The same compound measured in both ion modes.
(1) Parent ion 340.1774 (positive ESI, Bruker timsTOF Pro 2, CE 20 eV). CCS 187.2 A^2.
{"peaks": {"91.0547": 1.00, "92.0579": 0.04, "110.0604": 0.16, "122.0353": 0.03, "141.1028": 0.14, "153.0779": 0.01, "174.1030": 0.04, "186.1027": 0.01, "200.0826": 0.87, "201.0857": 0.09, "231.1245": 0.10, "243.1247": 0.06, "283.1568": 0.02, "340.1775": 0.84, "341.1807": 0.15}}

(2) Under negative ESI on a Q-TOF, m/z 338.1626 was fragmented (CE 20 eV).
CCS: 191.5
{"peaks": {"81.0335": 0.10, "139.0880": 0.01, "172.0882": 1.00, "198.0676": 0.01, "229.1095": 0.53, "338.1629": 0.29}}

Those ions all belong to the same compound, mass 339.1701 from 340.1774 as [M+H]+, 339.1699 from 338.1626 as [M-H]-.
Elemental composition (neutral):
C18H21N5O2
Assigned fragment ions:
from the [M-H]- precursor, 229.1095 C12H13N4O-, 172.0882 C10H10N3-, 81.0335 C5H5O-
Top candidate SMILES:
Cc1noc(C)c1CN(C)C(=O)Nc1cnn(Cc2ccccc2)c1
